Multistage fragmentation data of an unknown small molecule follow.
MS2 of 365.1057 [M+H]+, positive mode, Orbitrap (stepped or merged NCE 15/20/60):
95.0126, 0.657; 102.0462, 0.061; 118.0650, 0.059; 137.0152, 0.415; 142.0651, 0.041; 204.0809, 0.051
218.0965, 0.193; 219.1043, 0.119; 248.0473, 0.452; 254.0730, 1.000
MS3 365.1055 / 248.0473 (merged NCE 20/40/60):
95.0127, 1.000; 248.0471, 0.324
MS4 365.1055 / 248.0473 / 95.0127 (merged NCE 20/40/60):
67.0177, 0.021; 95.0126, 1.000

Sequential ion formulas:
C21H18ClN2O2+, minus C8H7N gives C13H11ClNO2+, minus C8H8ClN gives C5H3O2+
Formula: C21H17ClN2O2
Structural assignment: O=C(NCC(c1ccccc1Cl)c1c[nH]c2ccccc12)c1ccco1
